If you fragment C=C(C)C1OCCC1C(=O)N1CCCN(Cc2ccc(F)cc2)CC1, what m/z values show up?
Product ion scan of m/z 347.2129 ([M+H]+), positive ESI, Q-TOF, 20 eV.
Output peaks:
{109.0453;17(C7H6F+) 139.0758;37(C8H11O2+) 196.1339;8(C11H18NO2+) 207.0933;28(C11H12FN2O+) 235.1246;17(C13H16FN2O+) 247.1136;12 277.1718;76(C16H22FN2O+) 347.2139;100(C20H28FN2O2+)}
